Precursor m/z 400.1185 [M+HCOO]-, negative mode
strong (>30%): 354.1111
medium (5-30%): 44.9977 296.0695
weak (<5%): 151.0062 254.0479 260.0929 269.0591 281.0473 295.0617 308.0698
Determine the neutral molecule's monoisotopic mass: 355.1200. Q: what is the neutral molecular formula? C18H18ClN5O. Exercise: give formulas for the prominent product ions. 354.1111 C18H17ClN5O-; 296.0695 C15H11ClN5-. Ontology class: Benzene and substituted derivatives / Aniline and substituted anilines. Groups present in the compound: alcohol; aniline nitrogen; benzene ring; pyridine; pyrimidine; aryl chloride. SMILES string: OCCCNc1cc(-c2ccnc(Nc3cccc(Cl)c3)n2)ccn1. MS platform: Orbitrap ID-X. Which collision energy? merged NCE 15/20/60.
